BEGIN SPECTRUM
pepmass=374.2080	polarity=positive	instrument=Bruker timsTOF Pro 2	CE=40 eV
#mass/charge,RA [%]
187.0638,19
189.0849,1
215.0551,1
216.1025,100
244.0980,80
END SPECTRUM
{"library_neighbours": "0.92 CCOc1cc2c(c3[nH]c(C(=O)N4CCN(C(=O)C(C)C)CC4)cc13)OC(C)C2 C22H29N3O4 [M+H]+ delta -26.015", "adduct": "[M+H]+", "candidate_formulas": "C13H33ClN5O3P (-0.6 ppm), C20H27N3O4 (+1.5 ppm), C21H23N7 (-2.1 ppm), C16H31F3NO3P (+3.6 ppm), C12H32ClN7O2S (-5.2 ppm); 54 CHNOPSFCl formulas within 10 ppm", "formula": "C20H27N3O4", "fragments": "244.0980 C14H14NO3+; 216.1025 C13H14NO2+; 187.0638 C11H9NO2+", "smiles": "c12c(cc(OCC)c3cc(C(=O)NCC(=O)NC(C)(C)C)[nH]c13)CC(C)O2"}
